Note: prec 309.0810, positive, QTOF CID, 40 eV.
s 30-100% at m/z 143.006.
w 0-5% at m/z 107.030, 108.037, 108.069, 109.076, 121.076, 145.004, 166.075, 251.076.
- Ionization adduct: [M+H]+
- What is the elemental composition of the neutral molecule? C15H14ClFN2O2
- Note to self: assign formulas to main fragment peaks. 143.006 C7H5ClF+, 107.030 C7H4F+
- Neutral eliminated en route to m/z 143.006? C8H10N2O2
- Rings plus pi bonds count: 9
- Structure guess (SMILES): Clc1ccc(CNc2cccc(NC(=O)CO)c2)cc1F
